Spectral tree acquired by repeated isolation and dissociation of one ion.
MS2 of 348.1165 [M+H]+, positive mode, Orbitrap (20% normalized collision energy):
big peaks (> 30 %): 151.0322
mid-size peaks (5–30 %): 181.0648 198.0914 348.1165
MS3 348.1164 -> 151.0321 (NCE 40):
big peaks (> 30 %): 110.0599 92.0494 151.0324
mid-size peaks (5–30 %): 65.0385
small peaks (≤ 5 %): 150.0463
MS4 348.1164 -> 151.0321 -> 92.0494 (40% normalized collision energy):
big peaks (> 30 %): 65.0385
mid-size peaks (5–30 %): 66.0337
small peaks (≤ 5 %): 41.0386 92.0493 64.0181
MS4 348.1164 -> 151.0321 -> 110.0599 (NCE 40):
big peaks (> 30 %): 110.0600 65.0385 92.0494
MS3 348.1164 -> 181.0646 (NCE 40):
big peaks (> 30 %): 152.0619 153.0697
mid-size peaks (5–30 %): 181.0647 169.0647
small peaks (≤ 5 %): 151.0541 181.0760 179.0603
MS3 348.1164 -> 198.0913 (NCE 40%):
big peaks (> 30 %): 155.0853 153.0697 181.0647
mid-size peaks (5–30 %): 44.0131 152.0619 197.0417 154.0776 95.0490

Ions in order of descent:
C20H18N3OS+ -(C13H11NO)-> C7H7N2S+ -(CHNS)-> C6H6N+
C20H18N3OS+ -(C7H9N3S)-> C13H9O+
C20H18N3OS+ -(C7H6N2S)-> C13H12NO+
Formula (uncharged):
C20H17N3OS
Substance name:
N-[(4-methylpyridin-2-yl)carbamothioyl]biphenyl-4-carboxamide
Predicted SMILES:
Cc1ccnc(NC(=S)NC(=O)c2ccc(-c3ccccc3)cc2)c1
